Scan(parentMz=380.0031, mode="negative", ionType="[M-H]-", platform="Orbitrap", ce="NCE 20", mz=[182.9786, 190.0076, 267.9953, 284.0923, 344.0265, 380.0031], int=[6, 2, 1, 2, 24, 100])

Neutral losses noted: ClH (hydrogen chloride) to 344.0265. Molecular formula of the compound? C16H13Cl2N3O2S. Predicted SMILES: O=C(NCC(O)c1cccc(Cl)c1)c1cn[nH]c1-c1ccc(Cl)s1.
